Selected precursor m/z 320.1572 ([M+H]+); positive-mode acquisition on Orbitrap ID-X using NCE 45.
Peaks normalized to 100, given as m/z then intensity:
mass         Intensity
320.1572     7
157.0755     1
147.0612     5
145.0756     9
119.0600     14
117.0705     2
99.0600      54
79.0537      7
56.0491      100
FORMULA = C17H19F2N3O
SMILES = O=C(C1CCC(F)(F)CC1)N1CC(n2cnc3ccccc32)C1
